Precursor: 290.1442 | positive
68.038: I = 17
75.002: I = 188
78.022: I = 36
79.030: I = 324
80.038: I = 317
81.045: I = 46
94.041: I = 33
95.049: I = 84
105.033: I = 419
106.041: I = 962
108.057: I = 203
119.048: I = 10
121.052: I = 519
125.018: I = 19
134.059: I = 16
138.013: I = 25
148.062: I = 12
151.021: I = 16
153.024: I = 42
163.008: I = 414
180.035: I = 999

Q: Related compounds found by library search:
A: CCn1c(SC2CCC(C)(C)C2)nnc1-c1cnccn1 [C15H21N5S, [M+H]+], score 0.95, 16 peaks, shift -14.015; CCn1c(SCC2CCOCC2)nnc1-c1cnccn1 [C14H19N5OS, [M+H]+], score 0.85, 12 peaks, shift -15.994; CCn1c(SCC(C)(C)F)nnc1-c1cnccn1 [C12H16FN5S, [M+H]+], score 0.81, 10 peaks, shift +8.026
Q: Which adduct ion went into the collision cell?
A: [M+H]+
Q: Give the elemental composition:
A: C14H19N5S
Q: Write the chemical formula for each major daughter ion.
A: 180.035 C6H6N5S+, 163.008 C6H3N4S+, 95.049 C4H5N3+, 80.038 C4H4N2+, 79.030 C4H3N2+
Q: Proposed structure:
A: CCn1c(SC2CCC(C)C2)nnc1-c1cnccn1
Q: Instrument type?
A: Bruker timsTOF Pro 2
Q: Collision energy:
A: 60 eV
Q: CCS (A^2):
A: 167.5
